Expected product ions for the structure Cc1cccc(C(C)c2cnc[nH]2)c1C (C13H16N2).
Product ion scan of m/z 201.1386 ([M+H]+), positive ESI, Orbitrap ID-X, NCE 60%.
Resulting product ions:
95.0600 100 C5H7N2+
68.0491 48
67.0413 3
41.0384 6
